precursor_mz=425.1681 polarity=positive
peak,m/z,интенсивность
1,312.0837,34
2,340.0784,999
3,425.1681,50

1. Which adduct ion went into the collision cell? [M+H]+
2. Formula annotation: C19H28N4O3S2
3. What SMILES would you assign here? CCCN(C)S(=O)(=O)c1cc(-c2nc(C)cs2)n(CC(=O)N2CCCCC2)c1
4. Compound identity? N-METHYL-5-(4-METHYL-1,3-THIAZOL-2-YL)-1-[2-OXO-2-(PIPERIDIN-1-YL)ETHYL]-N-PROPYL-1H-PYRROLE-3-SULFONAMIDE
5. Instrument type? Orbitrap ID-X
6. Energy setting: NCE 20
